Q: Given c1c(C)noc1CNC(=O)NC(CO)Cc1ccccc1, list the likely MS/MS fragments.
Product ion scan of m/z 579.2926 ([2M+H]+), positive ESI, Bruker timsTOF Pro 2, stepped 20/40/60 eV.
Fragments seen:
91.054 3 [C7H7+]
96.046 6 [C5H6NO+]
117.071 14 [C9H9+]
152.108 32 [C9H14NO+]
290.150 100 [C15H20N3O3+]
CCS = 222.0
